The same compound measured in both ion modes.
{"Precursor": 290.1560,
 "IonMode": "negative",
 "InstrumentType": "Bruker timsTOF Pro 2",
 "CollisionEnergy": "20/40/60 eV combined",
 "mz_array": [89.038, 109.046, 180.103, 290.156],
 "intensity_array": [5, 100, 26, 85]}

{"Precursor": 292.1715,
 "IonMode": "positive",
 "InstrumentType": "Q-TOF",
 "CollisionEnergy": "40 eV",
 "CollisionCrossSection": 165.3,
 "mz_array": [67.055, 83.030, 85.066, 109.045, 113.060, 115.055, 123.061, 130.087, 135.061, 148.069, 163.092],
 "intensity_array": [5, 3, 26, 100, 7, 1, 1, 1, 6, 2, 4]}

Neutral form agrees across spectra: 291.1633 from 290.1560 as [M-H]-, 291.1642 from 292.1715 as [M+H]+.
Which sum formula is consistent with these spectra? C17H22FNO2. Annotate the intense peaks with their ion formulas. from the [M-H]- precursor, 180.103 C10H14NO2-; 109.046 C7H6F-; 89.038 C7H5-. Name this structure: N-{1-[(3-fluorophenyl)methyl]cyclobutyl}oxane-4-carboxamide. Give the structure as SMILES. O=C(NC1(Cc2cccc(F)c2)CCC1)C1CCOCC1.
